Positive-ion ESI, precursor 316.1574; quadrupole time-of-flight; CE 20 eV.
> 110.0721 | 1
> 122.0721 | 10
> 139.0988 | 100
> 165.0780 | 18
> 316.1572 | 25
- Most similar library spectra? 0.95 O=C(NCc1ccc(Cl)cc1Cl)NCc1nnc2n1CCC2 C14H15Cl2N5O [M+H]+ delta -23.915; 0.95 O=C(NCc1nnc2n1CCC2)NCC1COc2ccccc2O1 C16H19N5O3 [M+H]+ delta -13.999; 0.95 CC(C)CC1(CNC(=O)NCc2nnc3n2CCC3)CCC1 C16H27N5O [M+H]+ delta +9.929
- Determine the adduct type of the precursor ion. [M+H]+
- MolecularFormula: C16H18FN5O
- Which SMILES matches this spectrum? O=C(NCc1nnc2n1CCC2)NC1(c2cccc(F)c2)CC1
